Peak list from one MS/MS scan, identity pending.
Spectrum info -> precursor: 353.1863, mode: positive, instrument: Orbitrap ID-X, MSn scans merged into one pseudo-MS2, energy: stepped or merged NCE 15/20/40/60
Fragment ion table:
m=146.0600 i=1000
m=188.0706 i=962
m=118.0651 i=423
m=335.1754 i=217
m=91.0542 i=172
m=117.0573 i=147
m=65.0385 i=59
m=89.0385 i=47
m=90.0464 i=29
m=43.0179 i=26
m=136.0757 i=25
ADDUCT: [M+H]+
NEUTRAL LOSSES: H2O (water) to 335.1754
FORMULA: C21H24N2O3
GROUPS: amide, alcohol, benzene ring
SMILES: CC(=O)N1CCc2cc(C(=O)NCC(O)c3cc(C)cc(C)c3)ccc21
